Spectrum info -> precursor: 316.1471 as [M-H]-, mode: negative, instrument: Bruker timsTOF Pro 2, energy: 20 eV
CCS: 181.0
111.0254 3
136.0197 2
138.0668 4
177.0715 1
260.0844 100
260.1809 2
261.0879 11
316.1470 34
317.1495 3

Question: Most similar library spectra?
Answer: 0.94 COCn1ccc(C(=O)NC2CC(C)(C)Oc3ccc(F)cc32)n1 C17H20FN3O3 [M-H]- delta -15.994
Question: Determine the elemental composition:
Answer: C17H20FN3O2
Question: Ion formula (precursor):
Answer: C17H19FN3O2-
Question: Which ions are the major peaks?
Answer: 260.0844 C13H11FN3O2-, 138.0668 C6H8N3O-
Question: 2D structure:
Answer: O=C(NC1CC(C)(C)Oc2cc(F)ccc21)c1cc(C)nn1C
